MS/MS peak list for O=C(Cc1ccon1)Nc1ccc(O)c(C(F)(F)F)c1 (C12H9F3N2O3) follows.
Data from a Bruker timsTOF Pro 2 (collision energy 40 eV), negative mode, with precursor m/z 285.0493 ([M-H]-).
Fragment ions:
202.012:100 196.023:43 186.018:28 182.006:69 176.015:58 175.025:57 174.033:44 156.026:24 154.030:32 154.011:67 148.020:58 146.042:52 126.035:28 126.016:26 120.025:44 100.019:31
